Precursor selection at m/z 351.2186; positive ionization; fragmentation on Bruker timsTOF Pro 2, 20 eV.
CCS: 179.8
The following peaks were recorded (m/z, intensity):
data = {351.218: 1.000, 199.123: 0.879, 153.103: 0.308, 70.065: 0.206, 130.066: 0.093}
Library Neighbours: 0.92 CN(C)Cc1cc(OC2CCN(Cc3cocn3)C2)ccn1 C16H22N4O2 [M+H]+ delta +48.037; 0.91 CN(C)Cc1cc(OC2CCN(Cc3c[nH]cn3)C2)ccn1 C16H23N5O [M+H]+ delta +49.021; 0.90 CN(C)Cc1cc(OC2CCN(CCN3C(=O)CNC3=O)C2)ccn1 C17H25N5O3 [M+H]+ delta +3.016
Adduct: [M+H]+
Formula: C21H26N4O
Precursor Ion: C21H27N4O+
Fragments: 199.123 C13H15N2+, 153.103 C8H13N2O+, 130.066 C9H8N+, 70.065 C4H8N+
Diagnostic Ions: 70.065 = pyrrolinium (proline/pyrrolidine immonium)
Rdbe: 11
Smiles: c1(C(C)N2CCC(Oc3ccnc(CN(C)C)c3)C2)ccc(C#N)cc1
